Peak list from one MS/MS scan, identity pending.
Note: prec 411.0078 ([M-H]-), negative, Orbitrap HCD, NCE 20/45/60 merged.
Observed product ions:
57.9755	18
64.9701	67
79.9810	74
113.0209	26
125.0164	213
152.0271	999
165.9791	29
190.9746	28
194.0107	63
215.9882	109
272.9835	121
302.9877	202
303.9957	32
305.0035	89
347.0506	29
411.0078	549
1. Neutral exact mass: 412.0141
2. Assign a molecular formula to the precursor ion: C17H16ClN2O2S3-
3. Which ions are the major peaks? 215.9882 C8H7ClNO2S-, 152.0271 C8H7ClN-, 125.0164 C7H6Cl-, 79.9810 H2NO2S-, 64.9701 HO2S-
4. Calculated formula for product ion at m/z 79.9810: H2NO2S-
5. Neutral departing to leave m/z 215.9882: C9H9NS2
6. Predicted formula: C17H17ClN2O2S3
7. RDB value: 10
8. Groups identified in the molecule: sulfonamide, benzene ring, thiophene, thiazole, aryl chloride
9. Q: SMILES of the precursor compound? Cc1csc(-c2cc(S(=O)(=O)NCCc3ccc(Cl)cc3)c(C)s2)n1
10. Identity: N-[2-(4-chlorophenyl)ethyl]-2-methyl-5-(4-methyl-1,3-thiazol-2-yl)thiophene-3-sulfonamide
